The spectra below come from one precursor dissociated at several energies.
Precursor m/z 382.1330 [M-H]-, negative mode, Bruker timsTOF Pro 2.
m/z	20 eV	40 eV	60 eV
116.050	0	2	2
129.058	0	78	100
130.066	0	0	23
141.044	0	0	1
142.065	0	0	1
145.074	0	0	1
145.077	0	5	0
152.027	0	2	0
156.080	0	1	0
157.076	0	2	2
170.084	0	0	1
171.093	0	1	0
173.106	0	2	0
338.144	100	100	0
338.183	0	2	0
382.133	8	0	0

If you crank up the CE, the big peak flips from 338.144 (C20H21ClN3-) to 129.058 (C9H7N-).
1. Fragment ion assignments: 338.144 C20H21ClN3-; 130.066 C9H8N-; 129.058 C9H7N-
2. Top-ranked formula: C21H22ClN3O2
3. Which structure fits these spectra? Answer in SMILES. c1cc(C(=O)O)c(Cl)cc1CN1CCN(Cc2cc3ccccc3[nH]2)CC1
